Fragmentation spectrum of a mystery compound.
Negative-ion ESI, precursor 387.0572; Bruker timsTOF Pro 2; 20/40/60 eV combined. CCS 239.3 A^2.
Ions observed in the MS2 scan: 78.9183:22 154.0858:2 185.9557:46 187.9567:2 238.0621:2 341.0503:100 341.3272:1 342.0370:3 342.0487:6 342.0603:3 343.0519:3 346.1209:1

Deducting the [M+HCOO]- adduct from the precursor gives 387.0572 - 44.9982 = 342.0590 Da.
Allowing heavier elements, C14H19BrN2O3 fits at +3.2 ppm (RDBE 6).
Explained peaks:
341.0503 C14H18BrN2O3-, loss of formic acid from the adduct (CH2O2)
185.9557 C6H5BrNO-, loss of C9H15NO4
78.9183 Br-, loss of C15H20N2O5; bromide
Each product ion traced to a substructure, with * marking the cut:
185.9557 *c1cc(=O)n(C)cc1Br
It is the C14H19BrN2O3 compound drawn as Cn1cc(Br)c(C(=O)NC2CCC(CO)CC2)cc1=O.
Alternative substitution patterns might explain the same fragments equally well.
